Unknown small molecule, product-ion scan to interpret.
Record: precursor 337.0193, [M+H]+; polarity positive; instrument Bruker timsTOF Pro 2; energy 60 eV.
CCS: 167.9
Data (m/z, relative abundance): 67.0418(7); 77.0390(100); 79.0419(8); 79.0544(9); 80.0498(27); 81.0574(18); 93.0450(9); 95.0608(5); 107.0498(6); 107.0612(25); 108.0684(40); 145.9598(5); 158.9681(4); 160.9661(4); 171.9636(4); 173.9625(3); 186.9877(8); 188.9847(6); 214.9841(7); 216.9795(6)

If [M+H]+ is correct, the neutral compound is 337.0193 - 1.0073 = 336.0120 Da.
Allowing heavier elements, C14H13BrN2O3 fits at +3.2 ppm (RDBE 9).
Major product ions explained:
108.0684 C6H8N2+, loss of C8H6BrO3
107.0612 C6H7N2+, loss of C8H7BrO3
81.0574 C5H7N+, loss of C9H7BrNO3
80.0498 C5H6N+, loss of C9H8BrNO3
77.0390 C6H5+, loss of C8H9BrN2O3; phenyl
Candidate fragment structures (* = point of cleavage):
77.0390 *c1ccccc1
Verdict: Cn1cc(Br)cc(NC(=O)COc2ccccc2)c1=O (formula C14H13BrN2O3).
